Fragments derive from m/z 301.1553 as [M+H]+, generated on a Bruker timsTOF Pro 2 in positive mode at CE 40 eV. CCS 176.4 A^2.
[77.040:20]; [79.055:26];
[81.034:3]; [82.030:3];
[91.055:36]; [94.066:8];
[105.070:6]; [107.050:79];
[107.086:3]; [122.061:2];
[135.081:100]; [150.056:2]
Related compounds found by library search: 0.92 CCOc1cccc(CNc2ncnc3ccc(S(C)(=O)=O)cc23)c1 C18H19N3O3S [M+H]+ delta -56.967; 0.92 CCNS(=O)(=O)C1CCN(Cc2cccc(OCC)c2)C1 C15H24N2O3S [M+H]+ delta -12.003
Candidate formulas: C10H20N8OS (-0.2 ppm), C17H20N2O3 (+2.1 ppm), C14H24ClF3O (+4.2 ppm), C11H21N6O2P (+5.5 ppm), C8H25N6O2PS (-5.7 ppm); 33 CHNOPSFCl formulas within 10 ppm
Determine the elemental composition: C17H20N2O3
Formula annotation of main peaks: 135.081 C9H11O+; 107.050 C7H7O+; 91.055 C7H7+; 79.055 C6H7+; 77.040 C6H5+
Which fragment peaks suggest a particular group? 91.055 = benzyl/tropylium, 77.040 = phenyl
Annotated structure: CCOc1cccc(CNC(=O)C2(c3cc(C)no3)CC2)c1
Compound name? N-[(3-ethoxyphenyl)methyl]-1-(3-methyl-1,2-oxazol-5-yl)cyclopropane-1-carboxamide
